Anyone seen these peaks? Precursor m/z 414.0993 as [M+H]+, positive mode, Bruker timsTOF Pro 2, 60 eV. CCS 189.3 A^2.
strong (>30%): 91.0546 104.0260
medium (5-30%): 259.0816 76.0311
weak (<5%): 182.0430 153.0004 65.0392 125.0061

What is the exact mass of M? 413.0909
Formula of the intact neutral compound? C19H18F3NO4S
Major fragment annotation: 153.0004 C7H5O2S+; 104.0260 C7H4O+; 91.0546 C7H7+; 76.0311 C6H4+
Index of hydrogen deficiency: 10
Translate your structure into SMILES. O=C(c1cccc(S(=O)(=O)Cc2ccccc2)c1)N1CCC(O)(C(F)(F)F)C1
